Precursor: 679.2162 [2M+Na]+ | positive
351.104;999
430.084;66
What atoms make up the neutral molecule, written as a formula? C14H15F3N4O2
Instrument: Bruker timsTOF Pro 2
CE: 40 eV
CCS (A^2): 233.5
